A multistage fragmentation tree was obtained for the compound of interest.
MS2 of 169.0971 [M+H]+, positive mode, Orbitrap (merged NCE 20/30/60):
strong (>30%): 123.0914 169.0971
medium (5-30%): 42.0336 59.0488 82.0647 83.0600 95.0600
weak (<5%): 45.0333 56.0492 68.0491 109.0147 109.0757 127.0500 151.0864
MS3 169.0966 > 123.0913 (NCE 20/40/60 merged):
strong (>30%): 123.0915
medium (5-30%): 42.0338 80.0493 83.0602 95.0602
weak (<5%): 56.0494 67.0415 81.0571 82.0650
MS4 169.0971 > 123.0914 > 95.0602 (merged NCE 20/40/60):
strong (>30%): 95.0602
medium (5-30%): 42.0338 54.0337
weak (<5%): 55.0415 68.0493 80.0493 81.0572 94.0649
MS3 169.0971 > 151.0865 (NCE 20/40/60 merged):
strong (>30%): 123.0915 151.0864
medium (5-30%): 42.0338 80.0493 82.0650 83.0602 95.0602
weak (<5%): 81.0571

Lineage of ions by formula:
C8H13N2O2+ -(CH2O2)-> C7H11N2+ -(C2H4)-> C5H7N2+
C8H13N2O2+ -(H2O)-> C8H11N2O+
1. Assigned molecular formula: C8H12N2O2
2. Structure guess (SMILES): n1(C)cc(C(C)(C)C(=O)O)cn1
